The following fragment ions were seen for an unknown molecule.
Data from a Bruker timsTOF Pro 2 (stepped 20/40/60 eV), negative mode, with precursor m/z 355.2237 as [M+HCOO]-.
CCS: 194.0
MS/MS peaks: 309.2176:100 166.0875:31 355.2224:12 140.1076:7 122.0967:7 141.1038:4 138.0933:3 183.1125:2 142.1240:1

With [M+HCOO]- as the ion type, we get M = 355.2237 - 44.9982 = 310.2255.
Mass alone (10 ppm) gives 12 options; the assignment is C17H30N2O3, error -0.5 ppm, RDBE 4.
Observed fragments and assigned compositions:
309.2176 C17H29N2O3-, loss of formic acid from the adduct (CH2O2)
166.0875 C9H12NO2-, loss of C9H19NO3
141.1038 C7H13N2O-, loss of C11H18O4
140.1076 C8H14NO-, loss of C10H17NO4
138.0933 C8H12NO-, loss of C10H19NO4
122.0967 C8H12N-, loss of C10H19NO5
Correct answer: O=C(C)NC1(C(=O)N2CCC(CO)(CCC)C2)CCCCC1 with formula C17H30N2O3
